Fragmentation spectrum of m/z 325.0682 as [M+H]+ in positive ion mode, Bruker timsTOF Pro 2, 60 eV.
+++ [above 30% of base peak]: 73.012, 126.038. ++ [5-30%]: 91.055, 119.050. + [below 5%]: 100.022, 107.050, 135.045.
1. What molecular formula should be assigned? C14H16N2O3S2
2. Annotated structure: Cc1cnc(C(C)NS(=O)(=O)c2ccc3c(c2)CCO3)s1
3. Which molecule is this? N-[1-(5-methyl-1,3-thiazol-2-yl)ethyl]-2,3-dihydro-1-benzofuran-5-sulfonamide
